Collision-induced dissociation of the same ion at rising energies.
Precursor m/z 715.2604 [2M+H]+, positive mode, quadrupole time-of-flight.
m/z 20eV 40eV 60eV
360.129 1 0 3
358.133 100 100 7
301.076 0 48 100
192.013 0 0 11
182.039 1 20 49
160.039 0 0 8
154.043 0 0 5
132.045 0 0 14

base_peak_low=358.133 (C17H20N5O2S+); base_peak_high=301.076 (C14H13N4O2S+)
- List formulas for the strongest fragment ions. 358.133 C17H20N5O2S+, 301.076 C14H13N4O2S+, 182.039 C7H8N3OS+, 132.045 C8H6NO+
- Proposed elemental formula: C17H19N5O2S
- Compound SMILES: O=C(CSc1nncn1C1CC1)Nc1cccc(C(=O)NC2CC2)c1
